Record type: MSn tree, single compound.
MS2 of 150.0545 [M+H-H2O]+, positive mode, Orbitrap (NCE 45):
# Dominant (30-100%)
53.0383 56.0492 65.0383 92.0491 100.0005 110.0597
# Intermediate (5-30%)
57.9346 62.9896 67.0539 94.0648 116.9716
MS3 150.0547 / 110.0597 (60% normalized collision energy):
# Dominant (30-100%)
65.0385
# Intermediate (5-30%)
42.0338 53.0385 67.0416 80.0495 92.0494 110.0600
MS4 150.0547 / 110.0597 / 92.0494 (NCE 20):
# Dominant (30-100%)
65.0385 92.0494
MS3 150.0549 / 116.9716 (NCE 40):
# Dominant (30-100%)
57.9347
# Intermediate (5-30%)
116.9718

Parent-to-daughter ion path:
C8H8NO2+, minus C2O gives C6H8NO+, minus H2O gives C6H6N+
- Which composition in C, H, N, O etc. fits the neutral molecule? C8H9NO3
- Propose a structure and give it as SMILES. Cc1ccc(C(=O)O)c(=O)n1C
